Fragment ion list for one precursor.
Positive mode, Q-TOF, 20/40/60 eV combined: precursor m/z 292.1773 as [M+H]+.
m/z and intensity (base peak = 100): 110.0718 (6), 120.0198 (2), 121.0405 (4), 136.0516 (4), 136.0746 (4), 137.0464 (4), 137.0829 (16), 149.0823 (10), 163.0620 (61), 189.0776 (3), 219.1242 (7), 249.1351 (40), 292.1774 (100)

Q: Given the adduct [M+H]+, what is the neutral mass? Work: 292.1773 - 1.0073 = 291.1700 Da.
Candidates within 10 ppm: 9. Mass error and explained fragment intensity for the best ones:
C14H21N5O2 +1.7 ppm, 100%
C12H26N3O3P -4.0 ppm, 96%
C13H26ClN3O2 -4.6 ppm, 90%
Looks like C14H21N5O2 is the answer: fragments fit, +1.7 ppm, RDBE 7.
Reading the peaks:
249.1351 C12H17N4O2+, loss of C2H5N
219.1242 C11H15N4O+, loss of C3H7NO
163.0620 C7H7N4O+, loss of C7H15NO
149.0823 C7H9N4+, loss of C7H13NO2
137.0829 C6H9N4+, loss of C8H13NO2
137.0464 C5H5N4O+, loss of C9H17NO
136.0516 C6H6N3O+, loss of C8H16N2O
Structure: CC1CC(C(=O)Nc2cnc(N3CCNCC3)nc2)CO1 (C14H21N5O2).
